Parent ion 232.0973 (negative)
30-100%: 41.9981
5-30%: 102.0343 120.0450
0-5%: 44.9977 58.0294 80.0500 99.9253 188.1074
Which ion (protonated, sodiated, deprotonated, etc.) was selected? [M-H]-. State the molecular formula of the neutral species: C13H15NO3. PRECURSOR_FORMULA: C13H14NO3-. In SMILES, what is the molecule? O=C(O)C1CCCN(C(=O)c2ccccc2)C1. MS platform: Orbitrap ID-X. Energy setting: 60% (normalized).
